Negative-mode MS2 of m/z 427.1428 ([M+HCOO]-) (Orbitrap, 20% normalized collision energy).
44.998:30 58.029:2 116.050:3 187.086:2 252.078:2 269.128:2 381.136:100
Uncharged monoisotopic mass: 382.1448. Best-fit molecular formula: C22H23ClN2O2. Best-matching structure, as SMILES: C(Cc1c[nH]c2ccccc12)C(=O)N1CCC(O)(c2ccc(Cl)cc2)CC1.
